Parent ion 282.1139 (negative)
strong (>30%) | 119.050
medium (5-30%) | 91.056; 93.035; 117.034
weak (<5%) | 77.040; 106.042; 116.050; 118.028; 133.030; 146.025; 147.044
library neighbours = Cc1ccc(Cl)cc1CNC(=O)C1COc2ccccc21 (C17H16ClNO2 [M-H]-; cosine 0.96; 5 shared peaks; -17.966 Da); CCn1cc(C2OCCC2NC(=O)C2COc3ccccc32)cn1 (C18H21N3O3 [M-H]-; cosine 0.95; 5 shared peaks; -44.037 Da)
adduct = [M-H]-
candidate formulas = C17H17NO3 (+1.2 ppm), C15H19F2NS (+1.9 ppm), C11H23Cl2N3O (-2.3 ppm); 26 CHNOPSFCl formulas within 10 ppm
formula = C17H17NO3
fragments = 119.050 C8H7O-, 117.034 C8H5O-, 93.035 C6H5O-, 91.056 C7H7-
smiles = O=C(NCc1ccccc1CO)C1COc2ccccc21
instrument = Bruker timsTOF Pro 2
collision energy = 60 eV
ccs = 165.6
